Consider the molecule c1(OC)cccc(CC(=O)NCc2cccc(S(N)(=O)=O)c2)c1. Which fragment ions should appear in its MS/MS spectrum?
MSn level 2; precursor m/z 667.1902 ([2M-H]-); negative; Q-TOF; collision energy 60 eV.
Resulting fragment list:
{"mz": [107.050, 121.065, 183.024, 211.019],
 "int": [6, 12, 3, 100],
 "ion": ["C7H7O-", "C8H9O-", "", ""]}
